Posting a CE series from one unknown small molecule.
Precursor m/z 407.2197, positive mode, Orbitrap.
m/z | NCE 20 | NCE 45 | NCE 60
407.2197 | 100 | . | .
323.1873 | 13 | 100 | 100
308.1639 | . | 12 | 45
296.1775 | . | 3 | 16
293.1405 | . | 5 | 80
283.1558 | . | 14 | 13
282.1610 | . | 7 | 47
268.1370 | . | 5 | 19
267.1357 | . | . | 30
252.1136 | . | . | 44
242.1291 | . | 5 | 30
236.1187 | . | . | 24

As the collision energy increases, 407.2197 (C22H27N6O2+) gives way to 323.1873 (C19H23N4O+) as the dominant ion.
ADDUCT	[M+H]+
FRAGMENTS	323.1873 C19H23N4O+, 293.1405 C17H17N4O+, 283.1558 C16H19N4O+, 267.1357 C14H15N6+, 252.1136 C15H14N3O+, 236.1187 C15H14N3+
FORMULA	C22H26N6O2
SMILES	CCC(Nc1cc(C)nc2c(-c3ccc(OC)cc3C)c(C)nn12)c1nc(C)no1
NAME	Verucerfont
